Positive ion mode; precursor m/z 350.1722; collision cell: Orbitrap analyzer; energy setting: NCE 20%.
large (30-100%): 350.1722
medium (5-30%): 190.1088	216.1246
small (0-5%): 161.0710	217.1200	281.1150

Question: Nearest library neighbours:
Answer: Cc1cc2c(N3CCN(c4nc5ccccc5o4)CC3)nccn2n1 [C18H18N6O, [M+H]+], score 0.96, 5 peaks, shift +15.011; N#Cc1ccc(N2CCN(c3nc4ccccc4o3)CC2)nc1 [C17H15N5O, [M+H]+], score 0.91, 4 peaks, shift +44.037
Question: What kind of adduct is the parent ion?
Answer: [M+H]+
Question: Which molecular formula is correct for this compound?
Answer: C18H19N7O
Question: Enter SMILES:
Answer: CCn1cnc2c(N3CCN(c4nc5ccccc5o4)CC3)ncnc21
